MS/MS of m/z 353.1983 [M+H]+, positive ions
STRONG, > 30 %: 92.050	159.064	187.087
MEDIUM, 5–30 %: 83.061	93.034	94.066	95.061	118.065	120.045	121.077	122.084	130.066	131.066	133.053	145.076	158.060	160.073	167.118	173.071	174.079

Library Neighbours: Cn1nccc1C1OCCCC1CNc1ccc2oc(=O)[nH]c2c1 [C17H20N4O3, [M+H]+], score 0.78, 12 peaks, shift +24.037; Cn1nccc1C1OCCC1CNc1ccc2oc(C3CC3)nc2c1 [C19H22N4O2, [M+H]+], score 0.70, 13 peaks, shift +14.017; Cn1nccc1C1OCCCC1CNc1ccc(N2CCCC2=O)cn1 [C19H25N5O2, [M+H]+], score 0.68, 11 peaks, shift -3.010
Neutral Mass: 352.1899
Formula: C20H24N4O2
Fragments: 187.087 C11H11N2O+; 174.079 C10H10N2O+; 120.045 C7H6NO+; 95.061 C5H7N2+; 92.050 C6H6N+
Smiles: Cn1nccc1C1OCCCC1CNc1ccc2nc(C3CC3)oc2c1
Instrument: Bruker timsTOF Pro 2
Collision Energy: 60 eV
Ccs: 188.2
